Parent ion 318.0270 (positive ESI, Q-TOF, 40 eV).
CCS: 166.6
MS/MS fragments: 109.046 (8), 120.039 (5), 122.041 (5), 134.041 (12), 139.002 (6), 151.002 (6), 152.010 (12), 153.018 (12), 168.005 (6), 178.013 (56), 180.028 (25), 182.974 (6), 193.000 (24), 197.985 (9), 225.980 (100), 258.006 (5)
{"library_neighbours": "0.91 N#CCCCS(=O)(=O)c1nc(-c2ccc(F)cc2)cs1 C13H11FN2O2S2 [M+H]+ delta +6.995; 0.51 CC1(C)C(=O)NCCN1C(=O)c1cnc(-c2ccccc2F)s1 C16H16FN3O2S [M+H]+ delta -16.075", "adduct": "[M+H]+", "neutral_mass": "317.0192", "formula": "C12H12FNO4S2", "precursor_ion": "C12H13FNO4S2+", "smiles": "O=S(=O)(CC(O)CO)c1nc(-c2ccc(F)cc2)cs1"}
